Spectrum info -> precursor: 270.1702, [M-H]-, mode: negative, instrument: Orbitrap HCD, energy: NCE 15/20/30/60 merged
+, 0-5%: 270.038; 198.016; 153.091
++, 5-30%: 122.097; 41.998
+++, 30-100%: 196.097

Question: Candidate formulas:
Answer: C15H26FNS (+1.8 ppm), C7H22FN7O3 (+2.4 ppm), C14H25NO4 (-3.3 ppm)
Question: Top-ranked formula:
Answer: C14H25NO4
Question: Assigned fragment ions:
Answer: 196.097 C10H14NO3-; 122.097 C8H12N-; 41.998 CNO-
Question: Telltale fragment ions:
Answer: 41.998 = cyanate
Question: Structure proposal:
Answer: CC(C)(C)OC(=O)NC(CC1CCCCC1)C(=O)O
Question: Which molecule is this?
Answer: Boc-dl-cha-oh
